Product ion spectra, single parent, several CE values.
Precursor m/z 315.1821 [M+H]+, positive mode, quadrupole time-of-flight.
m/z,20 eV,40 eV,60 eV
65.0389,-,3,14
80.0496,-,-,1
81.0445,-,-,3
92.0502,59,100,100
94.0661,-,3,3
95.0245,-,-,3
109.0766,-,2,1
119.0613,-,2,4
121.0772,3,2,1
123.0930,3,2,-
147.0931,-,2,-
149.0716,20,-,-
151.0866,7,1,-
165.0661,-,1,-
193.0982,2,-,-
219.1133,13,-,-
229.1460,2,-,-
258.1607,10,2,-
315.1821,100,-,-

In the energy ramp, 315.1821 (C17H23N4O2+) starts as the base peak and 92.0502 (C6H6N+) ends as it.
FRAGMENTS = 219.1133 C12H15N2O2+, 149.0716 C8H9N2O+, 92.0502 C6H6N+
FORMULA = C17H22N4O2
SMILES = CCn1nccc1C1OCCC1C(=O)N(C)Cc1cccnc1
NAME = (2R,3R)-2-(1-ethyl-1H-pyrazol-5-yl)-N-methyl-N-[(pyridin-3-yl)methyl]oxolane-3-carboxamide
